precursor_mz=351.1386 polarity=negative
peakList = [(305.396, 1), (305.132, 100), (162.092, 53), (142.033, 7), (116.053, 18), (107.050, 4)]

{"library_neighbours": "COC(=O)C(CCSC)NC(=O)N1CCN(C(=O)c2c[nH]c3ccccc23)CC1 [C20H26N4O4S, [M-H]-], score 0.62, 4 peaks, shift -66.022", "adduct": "[M+HCOO]-", "formula": "C16H22N2O2S", "fragments": "305.132 C16H21N2O2S-; 162.092 C10H12NO-; 142.033 C6H8NOS-; 116.053 C5H10NS-; 107.050 C7H7O-", "smiles": "Cc1cccc2c1OCCC2NC(=O)NCC1CCCS1", "instrument": "Bruker timsTOF Pro 2", "collision_energy": "20 eV", "ccs": "200.2"}
